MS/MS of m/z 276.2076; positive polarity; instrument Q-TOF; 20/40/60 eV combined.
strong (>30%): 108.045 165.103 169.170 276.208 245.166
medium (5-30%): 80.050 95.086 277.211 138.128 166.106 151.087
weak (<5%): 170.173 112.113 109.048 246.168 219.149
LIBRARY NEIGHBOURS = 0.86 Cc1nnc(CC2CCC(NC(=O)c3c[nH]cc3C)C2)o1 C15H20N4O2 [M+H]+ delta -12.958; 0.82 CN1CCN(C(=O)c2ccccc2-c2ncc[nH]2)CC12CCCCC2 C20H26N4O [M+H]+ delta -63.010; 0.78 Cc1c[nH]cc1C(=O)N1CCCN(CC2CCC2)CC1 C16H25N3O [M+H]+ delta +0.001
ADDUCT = [M+H]+
NEUTRAL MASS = 275.1998
CANDIDATE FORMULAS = C16H25N3O (+2.0 ppm), C13H26FN3O2 (-2.1 ppm), C14H30NO2P (-4.0 ppm), C15H30ClNO (-4.6 ppm), C9H22FN9 (+7.6 ppm)
FORMULA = C16H25N3O
SMILES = Cc1c[nH]cc1C(=O)N1CCN(C)C2(CCCCC2)C1
